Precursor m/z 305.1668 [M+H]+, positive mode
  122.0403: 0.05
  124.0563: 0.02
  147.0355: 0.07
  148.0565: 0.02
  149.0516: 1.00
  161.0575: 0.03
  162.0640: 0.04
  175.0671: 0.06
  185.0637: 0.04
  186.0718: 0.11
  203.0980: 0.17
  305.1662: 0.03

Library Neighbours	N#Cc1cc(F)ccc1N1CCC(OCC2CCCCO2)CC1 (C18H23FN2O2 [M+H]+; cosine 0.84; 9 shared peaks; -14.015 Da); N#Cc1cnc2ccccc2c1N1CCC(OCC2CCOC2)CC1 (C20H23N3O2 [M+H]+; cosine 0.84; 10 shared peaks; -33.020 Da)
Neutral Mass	304.1587
Formula	C17H21FN2O2
Fragments	203.0980 C12H12FN2+, 186.0718 C12H9FN+, 175.0671 C10H8FN2+, 149.0516 C8H6FN2+, 147.0355 C8H4FN2+
Smiles	C(#N)c1cc(F)ccc1N1CCC(OCC2CCOC2)CC1
Instrument	Bruker timsTOF Pro 2
Collision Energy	40 eV
Ccs	167.1
